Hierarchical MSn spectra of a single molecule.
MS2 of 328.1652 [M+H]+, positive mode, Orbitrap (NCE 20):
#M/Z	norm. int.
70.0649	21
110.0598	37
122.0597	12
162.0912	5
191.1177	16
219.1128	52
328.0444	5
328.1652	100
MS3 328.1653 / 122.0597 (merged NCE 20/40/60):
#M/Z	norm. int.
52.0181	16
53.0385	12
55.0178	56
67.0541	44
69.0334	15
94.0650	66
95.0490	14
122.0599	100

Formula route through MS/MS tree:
C18H22N3O3+, minus C11H14N2O2 gives C7H8NO+
What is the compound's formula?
C18H21N3O3
Assigned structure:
C1CCc2c(C(=O)N3CCC(Oc4ccc(C)cn4)C3)noc2C1
